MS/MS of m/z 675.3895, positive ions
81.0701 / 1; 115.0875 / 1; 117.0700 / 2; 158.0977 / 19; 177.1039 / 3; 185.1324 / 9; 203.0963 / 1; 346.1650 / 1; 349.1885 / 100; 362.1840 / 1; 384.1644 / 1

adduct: [2M+Na]+
formula: C20H26N2O2
fragments: 349.1885 C20H26N2NaO2+; 185.1324 C14H17+; 158.0977 C11H12N+
smiles: NC(=O)C1CCN(C(=O)C2(Cc3ccccc3)CC3CCC2C3)C1
instrument: Bruker timsTOF Pro 2
collision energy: 60 eV
ccs: 248.7
